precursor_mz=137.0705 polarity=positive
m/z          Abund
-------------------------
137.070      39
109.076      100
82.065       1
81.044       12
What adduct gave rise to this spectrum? [M+H-H2O]+
Give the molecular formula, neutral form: C7H10N2O2
Formula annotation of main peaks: 109.076 C6H9N2+, 81.044 C4H5N2+
Which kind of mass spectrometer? Orbitrap ID-X
CE: NCE 20%
